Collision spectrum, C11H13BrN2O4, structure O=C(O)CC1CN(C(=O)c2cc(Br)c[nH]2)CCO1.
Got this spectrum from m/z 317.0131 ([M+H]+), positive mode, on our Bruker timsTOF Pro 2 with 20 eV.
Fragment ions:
146.0823   100
128.0712   25
171.9396   18
317.0141   6
299.0031   6
86.0614   3
Collision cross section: 158.5
